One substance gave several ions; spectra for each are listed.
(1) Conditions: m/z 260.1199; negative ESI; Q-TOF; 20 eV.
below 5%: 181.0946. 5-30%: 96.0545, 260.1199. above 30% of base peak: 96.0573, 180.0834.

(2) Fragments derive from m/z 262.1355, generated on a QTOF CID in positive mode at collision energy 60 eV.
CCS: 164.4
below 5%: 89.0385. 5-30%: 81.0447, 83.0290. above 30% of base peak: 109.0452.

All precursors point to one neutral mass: 261.1272 from 260.1199 as [M-H]-; 261.1282 from 262.1355 as [M+H]+.
FORMULA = C14H16FN3O
FRAGMENTS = from the [M+H]+ precursor, 109.0452 C7H6F+, 81.0447 C4H5N2+
SMILES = Fc1ccc(C(CC)C(=O)NCc2ncc[nH]2)cc1
